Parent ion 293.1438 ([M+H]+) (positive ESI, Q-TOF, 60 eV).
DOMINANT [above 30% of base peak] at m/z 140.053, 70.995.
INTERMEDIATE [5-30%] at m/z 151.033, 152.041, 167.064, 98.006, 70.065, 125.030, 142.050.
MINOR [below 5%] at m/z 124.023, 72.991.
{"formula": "C14H20N4OS", "smiles": "CC(Cn1ccnc1)NC(=O)Cc1csc(C(C)C)n1"}
